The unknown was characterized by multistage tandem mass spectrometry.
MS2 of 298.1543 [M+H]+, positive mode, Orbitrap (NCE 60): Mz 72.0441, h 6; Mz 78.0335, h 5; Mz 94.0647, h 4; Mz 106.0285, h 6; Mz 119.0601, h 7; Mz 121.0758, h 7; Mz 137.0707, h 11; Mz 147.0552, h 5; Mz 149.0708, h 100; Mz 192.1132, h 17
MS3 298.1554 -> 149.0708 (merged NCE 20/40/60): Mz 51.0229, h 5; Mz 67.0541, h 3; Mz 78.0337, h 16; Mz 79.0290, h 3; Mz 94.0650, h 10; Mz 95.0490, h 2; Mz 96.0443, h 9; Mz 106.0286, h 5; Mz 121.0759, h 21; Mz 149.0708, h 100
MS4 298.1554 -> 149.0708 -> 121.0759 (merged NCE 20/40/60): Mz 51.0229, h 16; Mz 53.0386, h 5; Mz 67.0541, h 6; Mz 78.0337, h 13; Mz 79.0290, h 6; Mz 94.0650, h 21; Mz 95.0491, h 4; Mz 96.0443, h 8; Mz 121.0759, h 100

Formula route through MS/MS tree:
C17H20N3O2+ -(C9H11NO)-> C8H9N2O+ -(CO)-> C7H9N2+
- Suggest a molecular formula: C17H19N3O2
- Structure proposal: CN(C)C(=O)c1ccc(N2CCOc3ccccc3C2)nc1
